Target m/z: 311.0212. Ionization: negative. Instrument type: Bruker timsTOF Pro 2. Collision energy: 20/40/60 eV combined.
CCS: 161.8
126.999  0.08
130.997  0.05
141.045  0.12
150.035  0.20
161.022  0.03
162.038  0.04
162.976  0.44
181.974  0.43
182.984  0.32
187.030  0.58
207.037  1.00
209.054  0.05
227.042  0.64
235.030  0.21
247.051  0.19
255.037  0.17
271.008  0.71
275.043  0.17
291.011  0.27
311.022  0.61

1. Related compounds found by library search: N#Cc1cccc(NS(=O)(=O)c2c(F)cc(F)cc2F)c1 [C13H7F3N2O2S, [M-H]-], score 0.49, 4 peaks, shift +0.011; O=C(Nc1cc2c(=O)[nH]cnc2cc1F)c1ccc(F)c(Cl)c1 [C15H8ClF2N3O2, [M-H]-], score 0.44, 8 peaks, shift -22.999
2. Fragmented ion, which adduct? [M-H]-
3. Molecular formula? C14H8ClF3N2O
4. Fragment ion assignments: 291.011 C14H6ClF2N2O-, 271.008 C14H5ClFN2O-, 227.042 C13H5F2N2-, 187.030 C13H3N2-, 162.976 C6H2ClF2O-
5. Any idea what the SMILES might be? N#Cc1ccc(Cn2cc(C(F)(F)F)cc(Cl)c2=O)cc1
